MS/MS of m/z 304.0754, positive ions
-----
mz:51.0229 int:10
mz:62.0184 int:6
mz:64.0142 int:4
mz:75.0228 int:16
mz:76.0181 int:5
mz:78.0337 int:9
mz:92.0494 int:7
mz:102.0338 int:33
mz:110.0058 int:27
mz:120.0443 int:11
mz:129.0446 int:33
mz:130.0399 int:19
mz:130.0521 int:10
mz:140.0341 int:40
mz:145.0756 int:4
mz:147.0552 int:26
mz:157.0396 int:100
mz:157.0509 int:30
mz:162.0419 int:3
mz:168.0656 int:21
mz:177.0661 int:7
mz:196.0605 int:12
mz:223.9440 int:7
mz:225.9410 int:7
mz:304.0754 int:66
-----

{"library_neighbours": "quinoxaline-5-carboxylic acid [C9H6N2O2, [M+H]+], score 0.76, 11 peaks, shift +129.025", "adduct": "[M+H]+", "candidate_formulas": "C12H7F2N7O (+0.4 ppm), C14H10F5NO (-0.4 ppm), C14H13N3O3S (+1.2 ppm), C17H9F4N (+3.3 ppm); 29 CHNOPSFCl formulas within 5 ppm", "formula": "C14H13N3O3S", "fragments": "157.0396 C9H5N2O+; 129.0446 C8H5N2+; 51.0229 C4H3+", "smiles": "O=C(c1ccc2nccnc2c1)N1CC2CC1CS2(=O)=O", "instrument": "Orbitrap ID-X, MSn scans merged into one pseudo-MS2", "collision_energy": "merged NCE 20/30/40/60"}
